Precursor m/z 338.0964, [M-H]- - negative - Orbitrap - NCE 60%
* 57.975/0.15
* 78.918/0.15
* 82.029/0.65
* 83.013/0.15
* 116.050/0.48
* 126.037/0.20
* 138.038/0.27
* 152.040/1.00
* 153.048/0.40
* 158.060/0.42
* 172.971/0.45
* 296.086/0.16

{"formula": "C18H17N3O2S", "smiles": "Cc1onc(-c2ccccc2)c1C(=O)Nc1nc2c(s1)CCCC2", "name": "5-methyl-3-phenyl-N-(4,5,6,7-tetrahydro-1,3-benzothiazol-2-yl)-1,2-oxazole-4-carboxamide"}
